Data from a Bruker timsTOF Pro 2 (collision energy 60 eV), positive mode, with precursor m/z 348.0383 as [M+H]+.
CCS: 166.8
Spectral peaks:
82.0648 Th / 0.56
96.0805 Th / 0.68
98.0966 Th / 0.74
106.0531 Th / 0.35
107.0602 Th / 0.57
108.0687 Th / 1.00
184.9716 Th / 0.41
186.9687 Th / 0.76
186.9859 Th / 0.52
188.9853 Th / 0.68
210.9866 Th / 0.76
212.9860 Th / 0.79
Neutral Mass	347.0303
Precursor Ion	C12H19BrN3O2S+
Fragments	210.9866 C8H8BrN2+, 108.0687 C6H8N2+, 98.0966 C6H12N+
Formula	C12H18BrN3O2S
Rdbe	5
Groups	aniline nitrogen; sulfonamide; pyridine; piperidine; aryl bromide
Smiles	N1(S(C)(=O)=O)CCC(CNc2cncc(Br)c2)CC1
Name	5-bromo-N-[(1-methanesulfonylpiperidin-4-yl)methyl]pyridin-3-amine
